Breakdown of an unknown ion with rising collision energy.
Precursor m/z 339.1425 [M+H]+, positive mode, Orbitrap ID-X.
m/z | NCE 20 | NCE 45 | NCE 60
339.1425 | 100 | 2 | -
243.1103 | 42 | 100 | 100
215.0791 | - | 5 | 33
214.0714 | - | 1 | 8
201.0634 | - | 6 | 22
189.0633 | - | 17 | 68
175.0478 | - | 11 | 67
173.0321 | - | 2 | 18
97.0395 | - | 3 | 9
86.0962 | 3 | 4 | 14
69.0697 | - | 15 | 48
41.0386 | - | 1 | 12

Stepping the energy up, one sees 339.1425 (C16H18F3N4O+) lose its lead to 243.1103 (C12H14F3N2+).
- Formula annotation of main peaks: 243.1103 C12H14F3N2+; 215.0791 C10H10F3N2+; 201.0634 C9H8F3N2+; 189.0633 C8H8F3N2+; 175.0478 C7H6F3N2+; 173.0321 C7H4F3N2+; 86.0962 C5H12N+; 69.0697 C5H9+
- Give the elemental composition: C16H17F3N4O
- Annotation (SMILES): FC(F)(F)c1cc(N2CCC(COc3cnccn3)CC2)ccn1
